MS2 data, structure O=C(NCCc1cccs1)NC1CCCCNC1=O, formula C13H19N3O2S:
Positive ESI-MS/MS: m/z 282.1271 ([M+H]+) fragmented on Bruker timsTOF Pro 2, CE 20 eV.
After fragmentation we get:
strong (>30%): 129.1030
medium (5-30%): 84.0816 155.0821
weak (<5%): 101.1075
CCS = 237.3
